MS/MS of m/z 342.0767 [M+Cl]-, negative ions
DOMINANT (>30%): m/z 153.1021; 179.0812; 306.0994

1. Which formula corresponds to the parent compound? C15H18ClN3O2
2. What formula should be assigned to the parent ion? C15H18Cl2N3O2-
3. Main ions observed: 306.0994 C15H17ClN3O2-, 179.0812 C9H11N2O2-, 153.1021 C8H13N2O-
4. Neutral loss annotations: ClH (hydrogen chloride) to 306.0994
5. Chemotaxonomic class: Benzenoids > Benzene and substituted derivatives > N-phenylureas
6. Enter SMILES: O=C(NNC(=O)C1C2CCCCC21)Nc1ccc(Cl)cc1
7. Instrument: Orbitrap ID-X
8. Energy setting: NCE 20%
